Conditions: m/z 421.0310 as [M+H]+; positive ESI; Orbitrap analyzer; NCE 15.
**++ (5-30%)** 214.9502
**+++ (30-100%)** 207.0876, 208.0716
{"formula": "C17H14BrFN4O3", "precursor_ion": "C17H15BrFN4O3+", "rdbe": "12", "groups": "amide, benzene ring, pyrazole, aryl fluoride, aryl bromide", "smiles": "c1(-c2nc(C(=O)NC3COc4cc(F)c(Br)cc43)c(C)o2)cnn(C)c1"}
